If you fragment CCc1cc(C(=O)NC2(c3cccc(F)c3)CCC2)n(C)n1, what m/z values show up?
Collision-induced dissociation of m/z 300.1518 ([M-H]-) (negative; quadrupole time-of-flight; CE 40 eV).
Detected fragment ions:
ProductMz | Abund
95.0308 | 6
95.0604 | 8
95.0623 | 5
109.0757 | 37
109.0804 | 47
151.0878 | 100
162.0378 | 41
272.1219 | 12
CCS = 177.0
